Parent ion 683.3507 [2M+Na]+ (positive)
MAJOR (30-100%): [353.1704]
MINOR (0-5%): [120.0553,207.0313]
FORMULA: C16H22N6O2
SMILES: COCCn1ccc(NC(=O)C2CCN(c3cnccn3)CC2)n1
INSTRUMENT: Bruker timsTOF Pro 2
COLLISION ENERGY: 60 eV
CCS: 243.6
